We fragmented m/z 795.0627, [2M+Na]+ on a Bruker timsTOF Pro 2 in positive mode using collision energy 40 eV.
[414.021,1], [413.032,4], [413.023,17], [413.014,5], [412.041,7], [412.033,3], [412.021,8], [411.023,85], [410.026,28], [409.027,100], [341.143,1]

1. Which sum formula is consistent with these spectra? C15H16Cl2N4O2S
2. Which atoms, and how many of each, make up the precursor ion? C30H32Cl4N8NaO4S2+
